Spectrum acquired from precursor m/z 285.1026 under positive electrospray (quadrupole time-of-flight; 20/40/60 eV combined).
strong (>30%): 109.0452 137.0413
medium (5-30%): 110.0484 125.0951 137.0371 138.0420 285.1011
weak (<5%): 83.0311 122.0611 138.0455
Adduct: [M+H-CH3OH]+
Neutral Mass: 316.1223
Fragments: 109.0452 C7H6F+
Diagnostic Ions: 109.0452 = fluorobenzyl
Formula: C17H17FN2O3
Groups: ester; amide; methoxy; benzene ring; pyridine; aryl fluoride
Smiles: Cc1cccc(N(CC(=O)OC)C(=O)c2cc(C)cc(F)c2)n1
